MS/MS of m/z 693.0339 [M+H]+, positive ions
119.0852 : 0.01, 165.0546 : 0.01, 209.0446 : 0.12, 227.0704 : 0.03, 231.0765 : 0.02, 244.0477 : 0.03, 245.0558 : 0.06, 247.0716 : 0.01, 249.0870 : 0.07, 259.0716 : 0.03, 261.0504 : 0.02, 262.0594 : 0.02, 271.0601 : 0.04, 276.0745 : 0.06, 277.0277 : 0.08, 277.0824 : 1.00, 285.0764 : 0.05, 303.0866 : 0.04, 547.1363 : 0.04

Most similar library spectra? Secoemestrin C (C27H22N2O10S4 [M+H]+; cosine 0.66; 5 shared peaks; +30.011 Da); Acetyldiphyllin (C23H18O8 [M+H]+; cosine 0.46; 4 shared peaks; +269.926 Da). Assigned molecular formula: C28H24N2O11S4. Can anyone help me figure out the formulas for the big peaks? 547.1363 C28H23N2O10+; 277.0277 C12H9N2O4S+; 271.0601 C15H11O5+; 259.0716 C13H11N2O4+; 249.0870 C12H13N2O4+; 245.0558 C12H9N2O4+. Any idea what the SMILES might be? COc1ccc(C(=O)OC2C=COC=C3C2N2C(=O)C4(OC)SSSSC2(C(=O)N4C)C3O)cc1Oc1cc(C=O)ccc1O. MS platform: Orbitrap ID-X. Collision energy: NCE 30%.
